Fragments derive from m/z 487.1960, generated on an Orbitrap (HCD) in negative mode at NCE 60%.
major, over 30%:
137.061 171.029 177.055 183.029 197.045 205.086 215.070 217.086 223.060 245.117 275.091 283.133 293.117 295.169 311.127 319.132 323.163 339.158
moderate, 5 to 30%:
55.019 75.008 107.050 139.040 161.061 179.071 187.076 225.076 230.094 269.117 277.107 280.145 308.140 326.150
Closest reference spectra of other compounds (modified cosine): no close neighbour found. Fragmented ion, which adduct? [M-H]-. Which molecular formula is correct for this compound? C26H32O9. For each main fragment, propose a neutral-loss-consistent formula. 311.127 C19H19O4-; 245.117 C15H17O3-; 215.070 C13H11O3-; 177.055 C10H9O3-; 171.029 C7H7O5-. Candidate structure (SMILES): C1(O)CC(=O)C(C)(C)C2=C(O)C(=O)C3(C)C(CC(=C)C4(C)C(=O)OC(C)C(=O)C43C(=O)OC)C21C.
